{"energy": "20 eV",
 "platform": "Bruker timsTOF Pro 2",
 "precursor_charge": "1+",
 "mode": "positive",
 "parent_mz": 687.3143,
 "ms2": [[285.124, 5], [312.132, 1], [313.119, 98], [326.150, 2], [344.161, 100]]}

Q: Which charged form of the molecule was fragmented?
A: [2M+H]+
Q: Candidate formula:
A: C18H21N3O4
Q: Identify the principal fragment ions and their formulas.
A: 344.161 C18H22N3O4+; 285.124 C16H17N2O3+
Q: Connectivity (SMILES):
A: CNC(=O)C1(COC)CCCN1C(=O)c1cc2ccccc2c(=O)[nH]1
